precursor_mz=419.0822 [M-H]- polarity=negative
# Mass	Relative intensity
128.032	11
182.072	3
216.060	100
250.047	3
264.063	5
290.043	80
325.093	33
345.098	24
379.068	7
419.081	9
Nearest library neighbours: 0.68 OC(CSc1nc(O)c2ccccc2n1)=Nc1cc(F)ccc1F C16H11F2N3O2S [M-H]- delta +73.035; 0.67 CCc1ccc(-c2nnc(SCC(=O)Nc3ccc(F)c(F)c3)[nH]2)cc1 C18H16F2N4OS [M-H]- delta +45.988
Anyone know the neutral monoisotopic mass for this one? 420.0890
Formula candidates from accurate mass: C19H18F2N4OS2 (+1.1 ppm), C21H14ClFN6O (-1.6 ppm), C15H21ClN4O6S (+5.8 ppm), C14H17FN4O10 (-8.1 ppm), C10H13F5N8O5 (-8.2 ppm); 268 CHNOPSFCl formulas within 10 ppm
MolecularFormula: C19H18F2N4OS2
Exercise: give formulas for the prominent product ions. 379.068 C19H15N4OS2-; 290.043 C13H12N3OS2-; 216.060 C11H10N3S-; 128.032 C6H4F2N-
What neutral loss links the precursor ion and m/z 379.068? F2H2
What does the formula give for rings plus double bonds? 12
Canonical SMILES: Nc1nc(SCC(=O)Nc2c(F)cccc2F)nc2sc3c(c12)CCCCC3
Instrument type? Bruker timsTOF Pro 2
Energy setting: stepped 20/40/60 eV
CCS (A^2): 197.9
